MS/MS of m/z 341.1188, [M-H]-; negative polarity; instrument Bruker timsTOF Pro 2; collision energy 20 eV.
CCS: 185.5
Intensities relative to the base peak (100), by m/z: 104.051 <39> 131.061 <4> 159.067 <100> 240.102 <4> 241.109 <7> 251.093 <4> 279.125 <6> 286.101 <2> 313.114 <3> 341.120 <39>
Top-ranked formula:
C16H18N6OS
Report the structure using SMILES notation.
Cc1cnc(C(C)(C)NC(=O)Cc2ccc(-n3cnnn3)cc2)s1
